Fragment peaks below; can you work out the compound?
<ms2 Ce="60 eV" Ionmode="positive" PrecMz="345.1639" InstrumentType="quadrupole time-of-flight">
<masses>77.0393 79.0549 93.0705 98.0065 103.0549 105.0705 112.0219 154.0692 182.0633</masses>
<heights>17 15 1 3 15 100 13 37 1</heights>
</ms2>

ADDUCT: [M+H]+
NEUTRAL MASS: 344.1558
FRAGMENTS: 154.0692 C8H12NS+, 105.0705 C8H9+, 103.0549 C8H7+, 79.0549 C6H7+, 77.0393 C6H5+
FORMULA: C19H24N2O2S
RDBE: 9
SMILES: N(C)(Cc1ccccc1C)C(=O)Cn1c2c(sc1=O)CC(C)CC2
